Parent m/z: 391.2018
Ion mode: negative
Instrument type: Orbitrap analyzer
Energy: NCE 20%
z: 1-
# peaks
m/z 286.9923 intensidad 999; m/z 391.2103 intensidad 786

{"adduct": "[M+Cl]-", "neutral_mass": "356.2325", "candidate_formulas": "C19H28N6O (-0.2 ppm), C15H33FN2O6 (+0.4 ppm), C11H30ClFN10 (-1.0 ppm); 13 CHNOPSFCl formulas within 5 ppm", "formula": "C19H28N6O", "precursor_ion": "C19H28ClN6O-"}
